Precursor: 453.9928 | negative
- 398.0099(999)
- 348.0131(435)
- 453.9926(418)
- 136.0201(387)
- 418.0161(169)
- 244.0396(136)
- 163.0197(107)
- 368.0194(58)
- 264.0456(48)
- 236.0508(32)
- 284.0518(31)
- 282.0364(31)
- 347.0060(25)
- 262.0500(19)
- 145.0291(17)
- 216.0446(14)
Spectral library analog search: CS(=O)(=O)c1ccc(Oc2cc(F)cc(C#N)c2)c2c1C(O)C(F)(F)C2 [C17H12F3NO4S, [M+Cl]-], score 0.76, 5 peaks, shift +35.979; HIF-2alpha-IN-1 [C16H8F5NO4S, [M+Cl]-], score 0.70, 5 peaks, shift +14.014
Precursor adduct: [M+Cl]-
Formula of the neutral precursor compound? C17H10F5NO4S
What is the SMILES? N#Cc1cc(F)cc(Oc2ccc(S(=O)(=O)C(F)F)c3c2CC(F)(F)C3O)c1
What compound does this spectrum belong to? (Rac)-PT2399
Instrument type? Orbitrap ID-X
CE: stepped or merged NCE 15/20/60
